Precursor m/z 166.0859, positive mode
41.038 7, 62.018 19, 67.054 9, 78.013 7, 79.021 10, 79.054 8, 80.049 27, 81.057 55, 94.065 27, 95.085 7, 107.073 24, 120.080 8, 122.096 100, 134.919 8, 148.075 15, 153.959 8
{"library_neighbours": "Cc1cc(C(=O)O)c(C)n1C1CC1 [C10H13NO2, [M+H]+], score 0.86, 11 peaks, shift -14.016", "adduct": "[M+H]+", "candidate_formulas": "C9H11NO2 (-2.2 ppm), C4H12ClN5 (+3.0 ppm)", "formula": "C9H11NO2", "neutral_losses": "CO2 (carbon dioxide) to 122.096", "name": "1-cyclopropyl-2-methyl-1H-pyrrole-3-carboxylic acid", "smiles": "Cc1c(C(=O)O)ccn1C1CC1", "instrument": "Orbitrap ID-X", "collision_energy": "30% (normalized)"}
